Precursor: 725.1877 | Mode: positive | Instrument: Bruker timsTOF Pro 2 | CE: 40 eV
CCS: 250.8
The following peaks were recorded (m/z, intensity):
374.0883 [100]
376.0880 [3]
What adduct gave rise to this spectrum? [2M+Na]+
Write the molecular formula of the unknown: C16H18ClN3O4
Ion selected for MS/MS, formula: C32H36Cl2N6NaO8+
